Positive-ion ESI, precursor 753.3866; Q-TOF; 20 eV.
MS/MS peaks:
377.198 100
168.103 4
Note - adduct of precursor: [2M+H]+. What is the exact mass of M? 376.1899. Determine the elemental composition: C22H24N4O2. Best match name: N-[2-(1H-1,3-benzodiazol-2-yl)phenyl]-3-(2-oxopiperidin-1-yl)butanamide. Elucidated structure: CC(CC(=O)Nc1ccccc1-c1nc2ccccc2[nH]1)N1CCCCC1=O.
